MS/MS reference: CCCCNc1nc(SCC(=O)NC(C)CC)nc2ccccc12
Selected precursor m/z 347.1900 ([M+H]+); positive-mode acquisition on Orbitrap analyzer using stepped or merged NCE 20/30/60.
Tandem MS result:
FAINT [≤ 5 %]:
57.0696 177.0361 246.1063
MODERATE [5–30 %]:
144.0555 347.1901
INTENSE [> 30 %]:
131.0602 190.0435 218.0385 274.1011
